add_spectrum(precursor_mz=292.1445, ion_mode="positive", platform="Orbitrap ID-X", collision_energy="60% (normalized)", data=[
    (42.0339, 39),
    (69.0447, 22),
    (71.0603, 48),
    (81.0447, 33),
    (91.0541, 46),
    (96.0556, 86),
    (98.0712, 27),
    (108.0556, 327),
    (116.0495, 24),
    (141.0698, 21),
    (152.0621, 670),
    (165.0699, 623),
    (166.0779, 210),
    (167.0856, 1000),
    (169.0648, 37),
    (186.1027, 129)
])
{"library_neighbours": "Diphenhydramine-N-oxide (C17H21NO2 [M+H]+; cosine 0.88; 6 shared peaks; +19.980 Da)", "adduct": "[M+H]+", "formula": "C18H17N3O", "fragments": "186.1027 C11H12N3+, 167.0856 C13H11+, 166.0779 C13H10+, 165.0699 C13H9+, 108.0556 C5H6N3+, 96.0556 C4H6N3+, 91.0541 C7H7+, 81.0447 C4H5N2+", "diagnostic_ions": "91.0541 = benzyl/tropylium", "groups": "amide; benzene ring; pyrazole", "smiles": "C(=O)(Nc1cnn(C)c1)C(c1ccccc1)c1ccccc1"}
